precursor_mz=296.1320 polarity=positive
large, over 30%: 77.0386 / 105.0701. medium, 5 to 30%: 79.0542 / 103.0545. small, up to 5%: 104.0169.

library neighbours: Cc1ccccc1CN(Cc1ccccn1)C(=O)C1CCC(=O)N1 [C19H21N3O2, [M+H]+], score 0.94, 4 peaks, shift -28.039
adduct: [M+H]+
neutral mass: 295.1242
candidate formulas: C15H19ClFN3 (-1.5 ppm), C15H21NO3S (+1.7 ppm), C10H22ClN5OS (+4.6 ppm), C9H22N5O2PS (+5.2 ppm), C13H18FN5S (-6.7 ppm); 21 CHNOPSFCl formulas within 10 ppm
formula: C15H21NO3S
groups: amide; sulfone; benzene ring
smiles: Cc1cccc(CC(=O)N2CCC(C)S(=O)(=O)CC2)c1
instrument: Bruker timsTOF Pro 2
collision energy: 60 eV
ccs: 164.0
